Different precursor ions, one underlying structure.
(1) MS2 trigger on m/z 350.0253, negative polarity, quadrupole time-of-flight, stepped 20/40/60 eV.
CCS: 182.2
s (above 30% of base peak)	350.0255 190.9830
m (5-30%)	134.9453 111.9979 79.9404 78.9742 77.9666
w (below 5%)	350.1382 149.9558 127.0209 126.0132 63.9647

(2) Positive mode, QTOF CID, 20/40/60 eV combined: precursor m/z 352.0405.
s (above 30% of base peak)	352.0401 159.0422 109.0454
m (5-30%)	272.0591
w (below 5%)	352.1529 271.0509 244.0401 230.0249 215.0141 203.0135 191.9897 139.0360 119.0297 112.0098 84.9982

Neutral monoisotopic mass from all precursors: 351.0326 from 350.0253 as [M-H]-; 351.0332 from 352.0405 as [M+H]+.
1. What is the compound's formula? C12H12F3N3O2S2
2. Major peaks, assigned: from the [M-H]- precursor, 78.9742 HNO2S-, 77.9666 NO2S-
3. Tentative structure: CN(Cc1ccc(C(F)(F)F)cc1)c1ncc(S(N)(=O)=O)s1
